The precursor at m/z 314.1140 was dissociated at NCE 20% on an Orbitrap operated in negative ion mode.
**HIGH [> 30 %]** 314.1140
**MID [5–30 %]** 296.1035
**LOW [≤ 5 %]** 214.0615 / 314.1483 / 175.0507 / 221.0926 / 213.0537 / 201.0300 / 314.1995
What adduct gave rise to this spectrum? [M-H]-
Formulas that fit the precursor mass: C11H18ClN7O2 (+0.7 ppm), C16H17N3O4 (-2.0 ppm), C9H14FN9O3 (+2.9 ppm), C9H22FN5O2S2 (+4.4 ppm), C11H20F3N3O2S (-4.9 ppm); 21 CHNOPSFCl formulas within 5 ppm
Molecular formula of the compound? C16H17N3O4
Peak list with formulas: 296.1035 C16H14N3O3-; 214.0615 C11H8N3O2-
Which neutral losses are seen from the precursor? H2O (water) to 296.1035
Canonical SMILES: O=C(c1c(C)nc(-c2ccco2)[nH]c1=O)N1CCC2CC2(O)C1
